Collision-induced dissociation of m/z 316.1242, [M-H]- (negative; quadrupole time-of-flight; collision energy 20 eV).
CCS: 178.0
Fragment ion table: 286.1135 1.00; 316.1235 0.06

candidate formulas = C15H19N5OS (+1.4 ppm), C9H22Cl2FN7 (+5.4 ppm), C17H20ClN3O (+6.3 ppm), C15H16FN5O2 (+8.4 ppm); 40 CHNOPSFCl formulas within 10 ppm
formula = C15H19N5OS
precursor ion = C15H18N5OS-
fragments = 286.1135 C14H16N5S-
groups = alcohol, thiophene, pyrazole, pyrimidine
name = 2-({6-ethyl-2-methylthieno[2,3-d]pyrimidin-4-yl}amino)-2-(1-methyl-1H-pyrazol-5-yl)ethan-1-ol
smiles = CCc1cc2c(NC(CO)c3ccnn3C)nc(C)nc2s1
